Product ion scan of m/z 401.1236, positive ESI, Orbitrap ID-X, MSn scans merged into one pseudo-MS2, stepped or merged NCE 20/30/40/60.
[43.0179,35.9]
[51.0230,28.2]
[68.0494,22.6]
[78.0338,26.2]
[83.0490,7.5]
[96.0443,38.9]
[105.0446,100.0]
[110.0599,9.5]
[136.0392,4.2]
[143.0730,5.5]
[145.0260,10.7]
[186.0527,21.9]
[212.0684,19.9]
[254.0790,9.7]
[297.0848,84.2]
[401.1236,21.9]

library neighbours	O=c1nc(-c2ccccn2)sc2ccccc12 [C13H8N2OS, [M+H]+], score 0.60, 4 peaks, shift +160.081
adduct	[M+H]+
candidate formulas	C12H14F2N10O4 (-1.1 ppm), C17H16F4N4O3 (+1.2 ppm), C21H19F2N2O2P (+2.8 ppm), C15H21N4O7P (+3.8 ppm), C20H15F3N4O2 (+4.0 ppm); 87 CHNOPSFCl formulas within 5 ppm
formula	C20H15F3N4O2
precursor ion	C20H16F3N4O2+
fragments	297.0848 C14H12F3N2O2+, 105.0446 C6H5N2+, 96.0443 C5H6NO+
smiles	CC(=O)C1=C(C)N(c2cccc(C(F)(F)F)c2)C(=O)NC1c1ccc(C#N)nc1
